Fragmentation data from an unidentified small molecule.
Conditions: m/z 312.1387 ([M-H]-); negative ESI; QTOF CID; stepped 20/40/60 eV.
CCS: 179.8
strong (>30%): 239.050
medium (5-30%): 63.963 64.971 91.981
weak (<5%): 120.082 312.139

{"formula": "C14H23N3O3S", "smiles": "CCc1cccc(NC(=O)CNS(=O)(=O)N(CC)CC)c1"}
